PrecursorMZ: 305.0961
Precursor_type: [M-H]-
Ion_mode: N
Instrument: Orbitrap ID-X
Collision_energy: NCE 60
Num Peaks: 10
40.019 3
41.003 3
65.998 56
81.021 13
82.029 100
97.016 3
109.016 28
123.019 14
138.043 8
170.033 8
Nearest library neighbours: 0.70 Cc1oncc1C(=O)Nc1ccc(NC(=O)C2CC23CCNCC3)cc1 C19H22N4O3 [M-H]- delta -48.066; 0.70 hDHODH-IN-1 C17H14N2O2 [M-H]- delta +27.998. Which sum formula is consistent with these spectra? C15H18N2O3S. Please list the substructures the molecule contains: amide; thiophene. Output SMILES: Cc1oncc1C(=O)NCC1(c2cccs2)CCOCC1.
